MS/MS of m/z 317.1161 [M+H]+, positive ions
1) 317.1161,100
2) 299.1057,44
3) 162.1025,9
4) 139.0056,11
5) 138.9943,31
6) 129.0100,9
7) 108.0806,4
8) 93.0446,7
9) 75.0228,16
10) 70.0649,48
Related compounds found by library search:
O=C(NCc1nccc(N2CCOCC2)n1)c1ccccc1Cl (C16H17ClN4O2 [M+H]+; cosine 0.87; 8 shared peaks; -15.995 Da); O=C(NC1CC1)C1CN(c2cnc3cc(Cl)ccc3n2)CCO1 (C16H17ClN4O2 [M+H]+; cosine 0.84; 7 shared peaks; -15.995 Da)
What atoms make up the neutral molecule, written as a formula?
C16H17ClN4O
Fragment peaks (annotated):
299.1057 C16H16ClN4+; 162.1025 C9H12N3+; 138.9943 C7H4ClO+; 108.0806 C7H10N+; 93.0446 C5H5N2+; 75.0228 C6H3+; 70.0649 C4H8N+
Anyone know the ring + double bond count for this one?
10
Assigned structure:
O=C(NCc1nccc(N2CCCC2)n1)c1cccc(Cl)c1
Instrument:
Orbitrap ID-X, MSn scans merged into one pseudo-MS2
Which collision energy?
NCE 15/20/40/45/60 merged
